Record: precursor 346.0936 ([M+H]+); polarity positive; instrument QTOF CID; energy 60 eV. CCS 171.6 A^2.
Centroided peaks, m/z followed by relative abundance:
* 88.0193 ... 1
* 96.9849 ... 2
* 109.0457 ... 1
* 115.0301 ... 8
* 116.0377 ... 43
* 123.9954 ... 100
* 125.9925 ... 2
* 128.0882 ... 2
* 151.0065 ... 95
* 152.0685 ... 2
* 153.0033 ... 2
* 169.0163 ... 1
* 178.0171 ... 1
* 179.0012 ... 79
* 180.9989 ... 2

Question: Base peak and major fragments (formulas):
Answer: 179.0012 C8H4ClN2O+
Question: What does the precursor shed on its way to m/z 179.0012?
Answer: C7H12F3N
Question: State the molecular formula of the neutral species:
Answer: C15H15ClF3N3O
Question: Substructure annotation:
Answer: amide; pyridine; pyrrolidine; pyrazole; trifluoromethyl; aryl chloride
Question: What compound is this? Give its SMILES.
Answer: C1CC(C(F)(F)F)C(C)(C)N1C(=O)c1cc2cc(Cl)ccn2n1
